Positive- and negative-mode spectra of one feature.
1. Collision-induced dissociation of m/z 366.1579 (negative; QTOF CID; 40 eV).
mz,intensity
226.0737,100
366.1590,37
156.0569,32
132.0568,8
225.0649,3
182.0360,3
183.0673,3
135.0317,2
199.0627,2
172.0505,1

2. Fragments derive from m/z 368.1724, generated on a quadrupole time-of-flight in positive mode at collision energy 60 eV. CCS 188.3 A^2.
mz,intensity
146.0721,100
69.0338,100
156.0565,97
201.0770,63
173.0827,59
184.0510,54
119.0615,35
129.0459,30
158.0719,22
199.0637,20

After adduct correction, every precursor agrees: 367.1652 from 366.1579 as [M-H]-, 367.1651 from 368.1724 as [M+H]+.
Q: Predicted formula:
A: C19H21N5O3
Q: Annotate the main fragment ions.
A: from the [M-H]- precursor, 226.0737 C11H8N5O-
Q: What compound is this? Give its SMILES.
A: CC(C)C1OCCC1C(=O)Nc1ccccc1-n1ncc2c(=O)[nH]cnc21
